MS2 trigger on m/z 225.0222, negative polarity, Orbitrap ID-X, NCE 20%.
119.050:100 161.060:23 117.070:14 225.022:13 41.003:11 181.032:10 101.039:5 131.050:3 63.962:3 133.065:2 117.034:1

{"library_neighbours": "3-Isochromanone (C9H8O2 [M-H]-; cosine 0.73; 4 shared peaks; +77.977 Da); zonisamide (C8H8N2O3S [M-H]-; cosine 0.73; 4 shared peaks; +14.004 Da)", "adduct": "[M-H]-", "candidate_formulas": "C8H12F2OS2 (-1.3 ppm), C5H11ClN4O2S (+1.6 ppm), C10H10O4S (-2.2 ppm), C7H8F2O6 (+2.6 ppm), C8H4F2N4O2 (-3.3 ppm); 8 CHNOPSFCl formulas within 5 ppm", "formula": "C10H10O4S", "smiles": "O=C(O)CC1CS(=O)(=O)c2ccccc21"}
